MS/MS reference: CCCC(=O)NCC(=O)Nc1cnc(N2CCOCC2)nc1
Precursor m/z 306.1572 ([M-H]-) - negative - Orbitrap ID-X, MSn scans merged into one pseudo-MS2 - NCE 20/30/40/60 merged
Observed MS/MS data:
abundant (over 30%): m/z 179.0929 236.1139
less abundant (5 to 30%): m/z 121.0515 126.0552 133.0513 134.0591 135.0670 306.1551
